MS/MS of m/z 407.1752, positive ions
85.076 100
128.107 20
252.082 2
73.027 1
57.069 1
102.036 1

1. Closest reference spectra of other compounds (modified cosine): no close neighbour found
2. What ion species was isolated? [M+H]+
3. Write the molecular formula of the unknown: C19H26N4O4S
4. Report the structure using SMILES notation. CC(NC(=O)C(C)(C)C)C(=O)N1CCN(S(=O)(=O)c2ccc(C#N)cc2)CC1
5. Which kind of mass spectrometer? Bruker timsTOF Pro 2
6. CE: 60 eV
7. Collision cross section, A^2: 196.6
